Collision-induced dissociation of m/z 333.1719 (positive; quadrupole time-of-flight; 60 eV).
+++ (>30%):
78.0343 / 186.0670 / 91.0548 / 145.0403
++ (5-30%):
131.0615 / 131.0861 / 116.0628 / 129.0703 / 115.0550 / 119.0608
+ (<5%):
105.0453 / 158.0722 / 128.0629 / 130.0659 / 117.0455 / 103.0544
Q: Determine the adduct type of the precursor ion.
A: [M+H]+
Q: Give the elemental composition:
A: C20H20N4O
Q: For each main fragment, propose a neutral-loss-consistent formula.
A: 186.0670 C10H8N3O+; 145.0403 C8H5N2O+; 131.0861 C10H11+; 91.0548 C7H7+; 78.0343 C5H4N+
Q: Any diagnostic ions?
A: 91.0548 = benzyl/tropylium
Q: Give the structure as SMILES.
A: c1(C(=O)N2Cc3ccccc3CC2C)cnn(-c2ccccn2)c1C
Q: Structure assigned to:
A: 3-methyl-2-[5-methyl-1-(pyridin-2-yl)-1H-pyrazole-4-carbonyl]-1,2,3,4-tetrahydroisoquinoline
